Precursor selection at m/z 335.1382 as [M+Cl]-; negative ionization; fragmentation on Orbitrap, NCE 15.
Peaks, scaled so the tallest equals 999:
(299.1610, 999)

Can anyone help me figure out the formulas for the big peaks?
299.1610 C14H23N2O5-
Formula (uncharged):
C14H24N2O5
Best-matching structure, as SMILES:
CCOC(=O)N1CCC(NC(=O)CC(C)CC(=O)O)CC1
